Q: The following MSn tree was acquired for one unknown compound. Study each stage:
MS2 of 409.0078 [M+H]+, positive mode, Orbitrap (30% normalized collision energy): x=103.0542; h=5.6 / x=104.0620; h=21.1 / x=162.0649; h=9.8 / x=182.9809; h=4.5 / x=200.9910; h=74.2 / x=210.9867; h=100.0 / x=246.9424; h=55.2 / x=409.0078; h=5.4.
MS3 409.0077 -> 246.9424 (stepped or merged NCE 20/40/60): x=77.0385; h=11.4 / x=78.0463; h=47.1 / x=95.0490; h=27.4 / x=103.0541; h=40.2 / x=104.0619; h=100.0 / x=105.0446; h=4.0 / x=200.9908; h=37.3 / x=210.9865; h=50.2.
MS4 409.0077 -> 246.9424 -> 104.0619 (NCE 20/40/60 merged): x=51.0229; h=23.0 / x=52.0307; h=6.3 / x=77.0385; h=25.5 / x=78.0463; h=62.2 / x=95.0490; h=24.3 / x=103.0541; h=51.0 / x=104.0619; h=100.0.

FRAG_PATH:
C14H14BrN6O2S+ -(C6H6N6)-> C8H8BrO2S+ -(BrO2S)-> C8H8+
{"formula": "C14H13BrN6O2S", "smiles": "CCc1cc(S(=O)(=O)Nc2ncnn2-c2ncccn2)ccc1Br"}
